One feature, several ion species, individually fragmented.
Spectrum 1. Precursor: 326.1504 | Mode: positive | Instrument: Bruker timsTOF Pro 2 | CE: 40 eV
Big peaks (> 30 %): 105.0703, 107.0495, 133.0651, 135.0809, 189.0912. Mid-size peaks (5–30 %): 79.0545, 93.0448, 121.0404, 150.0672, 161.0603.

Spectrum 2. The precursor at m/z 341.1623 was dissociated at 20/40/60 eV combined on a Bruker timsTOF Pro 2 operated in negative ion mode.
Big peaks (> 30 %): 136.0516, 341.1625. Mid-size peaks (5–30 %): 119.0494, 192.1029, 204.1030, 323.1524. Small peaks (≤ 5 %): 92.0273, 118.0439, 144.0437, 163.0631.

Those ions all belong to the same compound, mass 342.1697 from 326.1504 as [M+H-NH3]+, 342.1696 from 341.1623 as [M-H]-.
Elemental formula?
C18H22N4O3
Can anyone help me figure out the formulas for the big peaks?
from the [M+H-NH3]+ precursor, 189.0912 C12H13O2+; 135.0809 C9H11O+; 133.0651 C9H9O+; 107.0495 C7H7O+; 105.0703 C8H9+
2D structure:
CCOc1ccc(CC(CNC(=O)c2cnc(C)cn2)C(N)=O)cc1
